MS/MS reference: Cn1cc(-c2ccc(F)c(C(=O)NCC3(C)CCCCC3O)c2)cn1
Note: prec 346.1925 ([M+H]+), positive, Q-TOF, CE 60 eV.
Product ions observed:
peak_mz: [67.0549, 101.0392, 107.0297, 109.1015, 121.0452, 128.0500, 134.0406, 146.0409, 148.0562, 155.0608, 158.0408, 160.0436, 174.0594, 175.0669, 177.0830, 203.0620]
I: [6, 12, 20, 8, 20, 16, 100, 13, 91, 28, 8, 42, 22, 83, 13, 72]
ann: ["C5H7+", null, "C7H4F+", "C8H13+", null, null, "C8H5FN+", "C9H5FN+", "C9H7FN+", "C10H7N2+", "C10H5FN+", "C9H5FN2+", "C10H7FN2+", "C10H8FN2+", "C10H10FN2+", "C11H8FN2O+"]
